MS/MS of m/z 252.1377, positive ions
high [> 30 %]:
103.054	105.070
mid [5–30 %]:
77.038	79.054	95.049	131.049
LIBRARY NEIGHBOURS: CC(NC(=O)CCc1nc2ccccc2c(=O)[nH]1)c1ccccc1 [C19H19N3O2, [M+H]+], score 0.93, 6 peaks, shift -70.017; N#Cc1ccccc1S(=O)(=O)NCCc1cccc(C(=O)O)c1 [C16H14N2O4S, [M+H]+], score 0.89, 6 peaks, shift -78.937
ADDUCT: [M+H]+
FORMULA: C17H17NO
FRAGMENTS: 105.070 C8H9+; 103.054 C8H7+; 79.054 C6H7+
SMILES: O=C(C=Cc1ccccc1)NCCc1ccccc1
NAME: N-Phenethylcinnamamide
REPORTED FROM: Acmella radicans, Spilanthes radicans, Clausena lansium, Clausena indica and others
INSTRUMENT: Orbitrap ID-X
COLLISION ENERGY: NCE 60%
